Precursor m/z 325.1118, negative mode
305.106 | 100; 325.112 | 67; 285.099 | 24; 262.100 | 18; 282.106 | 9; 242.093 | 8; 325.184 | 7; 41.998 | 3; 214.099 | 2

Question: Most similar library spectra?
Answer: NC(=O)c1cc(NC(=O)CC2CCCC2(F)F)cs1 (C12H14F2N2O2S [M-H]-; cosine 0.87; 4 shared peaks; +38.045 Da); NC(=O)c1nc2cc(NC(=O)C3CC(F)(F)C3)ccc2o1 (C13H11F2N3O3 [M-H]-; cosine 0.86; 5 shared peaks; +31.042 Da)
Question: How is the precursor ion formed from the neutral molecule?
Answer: [M-H]-
Question: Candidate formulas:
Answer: C14H16F2N4O3 (+0.1 ppm), C13H23FO6S (-2.6 ppm), C9H19F5N4OS (-2.8 ppm), C12H21F2N2O4P (-5.0 ppm); 28 CHNOPSFCl formulas within 5 ppm
Question: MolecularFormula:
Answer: C14H16F2N4O3
Question: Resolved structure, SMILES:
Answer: NC(CC(F)F)C(=O)Nc1ccc(C2CC(=O)NC(=O)N2)cc1
Question: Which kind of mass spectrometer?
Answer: Orbitrap ID-X
Question: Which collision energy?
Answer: NCE 20%
